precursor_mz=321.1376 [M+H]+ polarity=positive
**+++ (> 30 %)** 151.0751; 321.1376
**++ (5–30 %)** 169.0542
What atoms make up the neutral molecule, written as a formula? C15H20N4O2S
Annotate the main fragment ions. 169.0542 C6H9N4S+, 151.0751 C9H11O2+
RDBE: 8
Detected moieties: methoxy, tertiary amine, benzene ring, piperazine
SMILES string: COc1cc(CN2CCN(c3cnsn3)CC2)cc(OC)c1
Instrument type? Orbitrap ID-X
Energy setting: 20% (normalized)
